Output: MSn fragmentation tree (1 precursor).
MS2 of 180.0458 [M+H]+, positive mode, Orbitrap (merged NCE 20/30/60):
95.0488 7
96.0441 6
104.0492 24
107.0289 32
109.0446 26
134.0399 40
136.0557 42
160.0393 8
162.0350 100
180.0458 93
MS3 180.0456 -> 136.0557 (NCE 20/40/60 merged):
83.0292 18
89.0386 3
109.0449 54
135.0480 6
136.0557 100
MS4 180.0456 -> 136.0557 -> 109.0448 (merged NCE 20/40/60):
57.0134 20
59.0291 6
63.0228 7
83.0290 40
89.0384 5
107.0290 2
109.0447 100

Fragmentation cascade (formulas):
C9H7FNO2+ -(CO2)-> C8H7FN+ -(CHN)-> C7H6F+
Question: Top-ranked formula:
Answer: C9H6FNO2
Question: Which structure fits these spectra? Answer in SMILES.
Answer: O=C(O)c1c[nH]c2cccc(F)c12
Question: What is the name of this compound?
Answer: 4-FLUORO-1H-INDOLE-3-CARBOXYLIC ACID
